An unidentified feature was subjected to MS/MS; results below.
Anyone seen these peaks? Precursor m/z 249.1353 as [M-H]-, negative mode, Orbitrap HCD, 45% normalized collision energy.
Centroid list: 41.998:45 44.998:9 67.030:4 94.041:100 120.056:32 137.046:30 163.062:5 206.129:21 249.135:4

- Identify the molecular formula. C12H18N4O2
- Which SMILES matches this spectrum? CC(Nc1ccc(C(N)=O)nn1)C1CCOCC1
